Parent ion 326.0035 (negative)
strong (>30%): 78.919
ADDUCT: [M-H]-
FORMULA: C13H14BrNO4
SMILES: COC1CC(NC(=O)c2cc(Br)cc(C(=O)O)c2)C1
INSTRUMENT: Bruker timsTOF Pro 2
COLLISION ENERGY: 60 eV
CCS: 174.8
